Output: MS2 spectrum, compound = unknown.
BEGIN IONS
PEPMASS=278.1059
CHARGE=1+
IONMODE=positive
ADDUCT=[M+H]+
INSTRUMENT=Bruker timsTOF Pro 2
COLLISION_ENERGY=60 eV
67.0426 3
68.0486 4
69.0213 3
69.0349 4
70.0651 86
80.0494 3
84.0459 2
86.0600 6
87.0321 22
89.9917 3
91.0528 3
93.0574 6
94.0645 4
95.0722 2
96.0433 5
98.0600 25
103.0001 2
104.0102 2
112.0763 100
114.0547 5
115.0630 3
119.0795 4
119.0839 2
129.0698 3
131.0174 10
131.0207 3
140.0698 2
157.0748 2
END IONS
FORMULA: C11H19NO5S
RDBE: 3
GROUPS: carboxylic acid, amide, sulfone, pyrrolidine
SMILES: CC(C)(C)S(=O)(=O)CC(=O)N1CCC(C(=O)O)C1
NAME: 1-[2-(2-methylpropane-2-sulfonyl)acetyl]pyrrolidine-3-carboxylic acid
